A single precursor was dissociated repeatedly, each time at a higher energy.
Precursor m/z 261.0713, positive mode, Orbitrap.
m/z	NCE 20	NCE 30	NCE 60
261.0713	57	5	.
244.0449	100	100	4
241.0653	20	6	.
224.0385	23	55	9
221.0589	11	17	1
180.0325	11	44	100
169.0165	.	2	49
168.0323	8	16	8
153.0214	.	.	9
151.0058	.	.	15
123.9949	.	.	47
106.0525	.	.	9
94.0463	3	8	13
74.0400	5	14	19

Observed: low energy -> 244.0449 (C10H9ClF2N3+) base peak; high energy -> 180.0325 (C8H7ClN3+) base peak.
1. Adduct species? [M+H]+
2. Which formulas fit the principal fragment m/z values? 244.0449 C10H9ClF2N3+, 241.0653 C10H11ClFN4+, 224.0385 C10H8ClFN3+, 221.0589 C10H10ClN4+, 180.0325 C8H7ClN3+, 168.0323 C7H7ClN3+, 151.0058 C7H4ClN2+, 123.9949 C6H3ClN+
3. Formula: C10H11ClF2N4
4. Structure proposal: Cc1nc(NCC(F)(F)CN)c(Cl)cc1C#N
